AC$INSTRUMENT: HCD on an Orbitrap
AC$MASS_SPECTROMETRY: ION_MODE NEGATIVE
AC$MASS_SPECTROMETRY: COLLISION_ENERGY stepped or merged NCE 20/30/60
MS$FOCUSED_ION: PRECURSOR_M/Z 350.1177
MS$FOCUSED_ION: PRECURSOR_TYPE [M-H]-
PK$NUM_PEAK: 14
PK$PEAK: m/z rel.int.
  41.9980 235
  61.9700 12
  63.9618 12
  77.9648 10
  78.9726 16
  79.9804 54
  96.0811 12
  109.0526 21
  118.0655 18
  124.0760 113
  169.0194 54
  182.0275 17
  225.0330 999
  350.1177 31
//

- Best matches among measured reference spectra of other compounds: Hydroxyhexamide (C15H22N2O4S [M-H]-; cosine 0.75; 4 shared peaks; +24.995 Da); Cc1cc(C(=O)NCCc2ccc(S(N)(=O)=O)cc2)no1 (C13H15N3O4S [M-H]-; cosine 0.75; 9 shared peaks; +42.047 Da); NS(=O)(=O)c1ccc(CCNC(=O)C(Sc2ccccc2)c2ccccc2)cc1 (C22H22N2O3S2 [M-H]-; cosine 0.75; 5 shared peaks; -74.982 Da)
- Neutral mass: 351.1253
- Formula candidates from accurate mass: C16H21N3O4S (-0.9 ppm), C10H20F3N3O7 (-1.0 ppm), C9H24ClFN5O4P (+3.2 ppm), C17H17N7S (-4.7 ppm); 41 CHNOPSFCl formulas within 5 ppm
- Predicted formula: C16H21N3O4S
- Name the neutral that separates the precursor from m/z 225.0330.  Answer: C7H11NO
- Diagnostic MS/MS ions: 41.9980 = cyanate
- Candidate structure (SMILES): CCC1=C(C)CN(C(=O)NCCc2ccc(S(N)(=O)=O)cc2)C1=O
